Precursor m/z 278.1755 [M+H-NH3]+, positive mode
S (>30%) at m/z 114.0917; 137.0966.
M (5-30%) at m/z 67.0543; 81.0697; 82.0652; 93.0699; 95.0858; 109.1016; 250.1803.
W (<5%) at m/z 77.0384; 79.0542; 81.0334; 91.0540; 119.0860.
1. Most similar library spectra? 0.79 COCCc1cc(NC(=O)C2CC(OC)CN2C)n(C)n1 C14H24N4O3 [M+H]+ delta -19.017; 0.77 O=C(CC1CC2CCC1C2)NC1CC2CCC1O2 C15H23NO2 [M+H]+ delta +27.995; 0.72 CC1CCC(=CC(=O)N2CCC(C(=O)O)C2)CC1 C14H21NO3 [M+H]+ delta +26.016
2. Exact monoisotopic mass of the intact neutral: 294.1943
3. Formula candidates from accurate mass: C16H26N2O3 (+1.5 ppm), C14H28F2N2S (+2.2 ppm), C13H27FN2O4 (-2.4 ppm), C9H23FN8O2 (+6.7 ppm), C14H23FN6 (-7.0 ppm); 14 CHNOPSFCl formulas within 10 ppm
4. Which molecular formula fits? C16H26N2O3
5. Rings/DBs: 5
6. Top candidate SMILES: COCC1(C(N)=O)CCCN1C(=O)C=C1CCC(C)CC1
7. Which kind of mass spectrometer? Bruker timsTOF Pro 2
8. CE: stepped 20/40/60 eV
9. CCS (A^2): 167.2
